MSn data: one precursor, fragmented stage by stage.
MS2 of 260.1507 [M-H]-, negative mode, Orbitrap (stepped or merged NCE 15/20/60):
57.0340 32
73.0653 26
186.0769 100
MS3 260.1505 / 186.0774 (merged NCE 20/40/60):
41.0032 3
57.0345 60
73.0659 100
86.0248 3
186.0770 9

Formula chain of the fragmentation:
C12H22NO5-, minus C4H10O gives C8H12NO4-
1. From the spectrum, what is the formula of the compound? C12H23NO5
2. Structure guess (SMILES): CC(C)(C)OCC(NC(=O)OC(C)(C)C)C(=O)O
3. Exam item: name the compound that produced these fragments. Boc-Ser(tBu)-OH
